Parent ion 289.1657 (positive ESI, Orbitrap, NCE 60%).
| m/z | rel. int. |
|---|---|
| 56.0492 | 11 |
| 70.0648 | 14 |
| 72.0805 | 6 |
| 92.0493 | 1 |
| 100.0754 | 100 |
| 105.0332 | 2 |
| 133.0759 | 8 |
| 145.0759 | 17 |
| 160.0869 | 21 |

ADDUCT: [M+H]+
NEUTRAL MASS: 288.1586
CANDIDATE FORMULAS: C15H20N4O2 (-0.7 ppm), C15H28OS2 (+0.9 ppm), C10H20F4N4O (+3.8 ppm), C14H24O6 (+3.9 ppm), C8H17FN10O (+4.7 ppm); 11 CHNOPSFCl formulas within 5 ppm
FORMULA: C15H20N4O2
FRAGMENTS: 160.0869 C9H10N3+; 145.0759 C9H9N2+; 100.0754 C5H10NO+; 70.0648 C4H8N+; 56.0492 C3H6N+
GROUPS: amide; tertiary amine; benzene ring; morpholine; imidazole
SMILES: Cn1c(CNC(=O)CN2CCOCC2)nc2ccccc21
